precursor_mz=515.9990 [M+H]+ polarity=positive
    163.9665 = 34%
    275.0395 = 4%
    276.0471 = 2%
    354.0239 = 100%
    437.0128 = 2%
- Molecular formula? C20H13Cl2F2N3O5S
- Precursor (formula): C20H14Cl2F2N3O5S+
- Assign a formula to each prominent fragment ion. 354.0239 C18H7ClF2N3O+
- Top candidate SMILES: CS(=O)(=O)Nc1ccc2oc3c(OC(F)F)ccc(C(=O)Nc4c(Cl)cncc4Cl)c3c2c1
- Which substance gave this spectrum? Oglemilast
- Instrument: Orbitrap ID-X
- Energy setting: NCE 30
